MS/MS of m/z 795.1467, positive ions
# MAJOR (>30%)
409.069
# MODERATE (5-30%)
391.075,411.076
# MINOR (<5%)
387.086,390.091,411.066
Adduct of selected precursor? [2M+Na]+. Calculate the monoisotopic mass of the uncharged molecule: 386.0800. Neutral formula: C17H20Cl2N2O4. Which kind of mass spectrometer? Bruker timsTOF Pro 2. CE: 20 eV. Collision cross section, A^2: 269.6.
